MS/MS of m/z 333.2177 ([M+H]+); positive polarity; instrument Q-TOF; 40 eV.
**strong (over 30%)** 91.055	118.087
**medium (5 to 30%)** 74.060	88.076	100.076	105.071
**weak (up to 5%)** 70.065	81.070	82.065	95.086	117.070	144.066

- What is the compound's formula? C19H28N2O3
- Inferred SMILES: O=C(NC(Cc1ccccc1)C1CCCC1)N1CCOC(CO)C1
- Which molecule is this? N-(1-cyclopentyl-2-phenylethyl)-2-(hydroxymethyl)morpholine-4-carboxamide
